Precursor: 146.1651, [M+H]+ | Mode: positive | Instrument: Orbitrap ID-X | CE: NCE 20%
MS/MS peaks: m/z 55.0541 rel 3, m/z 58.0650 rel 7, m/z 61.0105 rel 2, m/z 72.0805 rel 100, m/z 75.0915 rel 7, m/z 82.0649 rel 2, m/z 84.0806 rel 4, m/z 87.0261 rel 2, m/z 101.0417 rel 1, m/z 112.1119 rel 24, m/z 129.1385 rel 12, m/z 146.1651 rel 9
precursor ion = C7H20N3+
neutral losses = H3N (ammonia) to 129.1385
formula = C7H19N3
rdbe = 0
np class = Alkaloids; Ornithine alkaloids
smiles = NCCCCNCCCN
name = spermidine
